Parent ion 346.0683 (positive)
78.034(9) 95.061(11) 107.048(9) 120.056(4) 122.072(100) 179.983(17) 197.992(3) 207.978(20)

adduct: [M+H]+
neutral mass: 345.0604
formula: C13H11ClF3N5O
fragments: 207.978 C7H2ClF3NO+, 179.983 C6H2ClF3N+, 122.072 C6H8N3+, 120.056 C6H6N3+, 78.034 C5H4N+
smiles: O=C(NC1(c2nnc[nH]2)CCC1)c1ncc(C(F)(F)F)cc1Cl
instrument: Bruker timsTOF Pro 2
collision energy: 40 eV
ccs: 177.7
